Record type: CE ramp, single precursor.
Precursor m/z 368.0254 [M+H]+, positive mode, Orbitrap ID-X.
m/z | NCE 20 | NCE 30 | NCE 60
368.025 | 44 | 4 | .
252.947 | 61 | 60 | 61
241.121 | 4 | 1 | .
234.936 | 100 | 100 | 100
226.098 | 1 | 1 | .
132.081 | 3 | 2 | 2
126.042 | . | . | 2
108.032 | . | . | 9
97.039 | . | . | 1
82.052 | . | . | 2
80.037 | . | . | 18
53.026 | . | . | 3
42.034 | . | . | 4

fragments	234.936 C5H4IN2O+, 80.037 C4H4N2+
formula	C14H14IN3O
smiles	CC1Cc2ccccc2N1C(=O)c1nn(C)cc1I
